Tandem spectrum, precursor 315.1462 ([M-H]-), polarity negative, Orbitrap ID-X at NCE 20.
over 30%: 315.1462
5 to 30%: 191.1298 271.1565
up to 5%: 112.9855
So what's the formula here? C16H20N4O3
Can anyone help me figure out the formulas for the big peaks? 271.1565 C15H19N4O-; 191.1298 C10H15N4-
What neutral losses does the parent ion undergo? CO2 (carbon dioxide) to 271.1565
Putative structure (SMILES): Cc1nn(C)c2ncc(C(=O)N3CCCC(CC(=O)O)C3)cc12
